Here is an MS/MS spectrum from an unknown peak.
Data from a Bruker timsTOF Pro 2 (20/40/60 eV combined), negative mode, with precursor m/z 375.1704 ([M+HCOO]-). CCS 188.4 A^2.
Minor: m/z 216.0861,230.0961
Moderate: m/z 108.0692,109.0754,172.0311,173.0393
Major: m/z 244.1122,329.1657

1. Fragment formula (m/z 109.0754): C6H9N2-
2. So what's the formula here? C14H26N4O3S
3. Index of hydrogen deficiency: 4
4. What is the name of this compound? 2-[4-(diethylsulfamoyl)-3,5-dimethyl-1H-pyrazol-1-yl]-N-(propan-2-yl)acetamide
5. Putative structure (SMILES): CCN(CC)S(=O)(=O)c1c(C)nn(CC(=O)NC(C)C)c1C
